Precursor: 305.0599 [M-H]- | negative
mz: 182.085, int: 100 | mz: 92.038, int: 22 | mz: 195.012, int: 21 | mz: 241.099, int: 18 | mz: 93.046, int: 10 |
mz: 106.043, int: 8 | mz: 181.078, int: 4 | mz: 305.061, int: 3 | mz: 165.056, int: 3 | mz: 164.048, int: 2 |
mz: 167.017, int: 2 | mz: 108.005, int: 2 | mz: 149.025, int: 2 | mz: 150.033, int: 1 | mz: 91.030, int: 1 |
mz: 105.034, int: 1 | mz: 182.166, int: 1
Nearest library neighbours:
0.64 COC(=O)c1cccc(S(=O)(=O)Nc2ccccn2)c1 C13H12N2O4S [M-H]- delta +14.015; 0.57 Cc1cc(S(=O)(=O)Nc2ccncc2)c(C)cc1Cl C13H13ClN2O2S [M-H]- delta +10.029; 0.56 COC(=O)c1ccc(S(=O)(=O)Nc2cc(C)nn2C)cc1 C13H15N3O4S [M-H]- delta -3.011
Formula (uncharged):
C14H14N2O4S
Note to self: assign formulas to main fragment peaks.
195.012 C9H7O3S-; 93.046 C5H5N2-; 92.038 C5H4N2-
Groups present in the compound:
ester, methoxy, sulfonamide, benzene ring, pyridine
Structural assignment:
COC(=O)c1ccc(S(=O)(=O)Nc2ccncc2)c(C)c1
Instrument:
Bruker timsTOF Pro 2
CE:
40 eV
Collision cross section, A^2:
169.7
